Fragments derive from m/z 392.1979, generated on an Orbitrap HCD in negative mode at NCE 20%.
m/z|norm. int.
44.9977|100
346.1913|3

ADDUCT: [M+HCOO]-
FORMULA: C22H25N3O
SMILES: c1cccc(-c2nccn2CCCNC(=O)CCCc2ccccc2)c1
